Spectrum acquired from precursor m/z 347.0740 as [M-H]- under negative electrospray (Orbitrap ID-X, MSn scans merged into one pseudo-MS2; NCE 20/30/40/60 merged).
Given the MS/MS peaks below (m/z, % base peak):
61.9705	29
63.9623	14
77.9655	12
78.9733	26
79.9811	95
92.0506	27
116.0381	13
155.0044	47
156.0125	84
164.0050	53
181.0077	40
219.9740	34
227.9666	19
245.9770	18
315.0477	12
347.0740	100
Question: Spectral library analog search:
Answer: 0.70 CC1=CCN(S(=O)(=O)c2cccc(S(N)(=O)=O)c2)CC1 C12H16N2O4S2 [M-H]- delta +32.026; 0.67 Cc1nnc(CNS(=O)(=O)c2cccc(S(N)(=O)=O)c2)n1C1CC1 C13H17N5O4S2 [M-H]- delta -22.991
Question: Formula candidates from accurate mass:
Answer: C13H20N2O5S2 (-0.3 ppm), C9H16F3N4O5P (+0.7 ppm), C12H16N2O10 (+2.2 ppm); 58 CHNOPSFCl formulas within 5 ppm
Question: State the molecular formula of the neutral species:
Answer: C13H20N2O5S2
Question: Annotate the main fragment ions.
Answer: 156.0125 C6H6NO2S-, 155.0044 C6H5NO2S-, 79.9811 H2NO2S-
Question: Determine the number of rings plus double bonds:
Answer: 5
Question: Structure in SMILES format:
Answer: COC1CC(NS(=O)(=O)c2cccc(S(N)(=O)=O)c2)C1(C)C
